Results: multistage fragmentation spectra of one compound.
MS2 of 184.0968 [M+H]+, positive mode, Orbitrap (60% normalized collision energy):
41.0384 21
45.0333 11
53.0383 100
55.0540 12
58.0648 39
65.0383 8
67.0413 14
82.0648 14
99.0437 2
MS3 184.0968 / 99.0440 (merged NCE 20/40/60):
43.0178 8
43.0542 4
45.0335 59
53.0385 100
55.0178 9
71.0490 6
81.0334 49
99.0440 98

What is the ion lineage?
C9H14NO3+, minus C4H7NO gives C5H7O2+
1. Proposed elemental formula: C9H13NO3
2. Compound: 1-(cyclopropylcarbamoyl)cyclobutane-1-carboxylic acid
3. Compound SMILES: C1CCC1(C(=O)O)C(=O)NC1CC1
